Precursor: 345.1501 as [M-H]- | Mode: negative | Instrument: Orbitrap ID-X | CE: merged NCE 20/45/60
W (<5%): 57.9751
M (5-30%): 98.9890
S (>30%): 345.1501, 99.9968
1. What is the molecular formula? C16H22N6OS
2. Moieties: tertiary amine, pyrazole, thiazole
3. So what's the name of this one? 5-[[cyclohexyl(methyl)amino](1-methyl-1H-pyrazol-4-yl)methyl][1,3]thiazolo[3,2-b][1,2,4]triazol-6-ol
4. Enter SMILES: CN(C1CCCCC1)C(c1cnn(C)c1)c1sc2ncnn2c1O
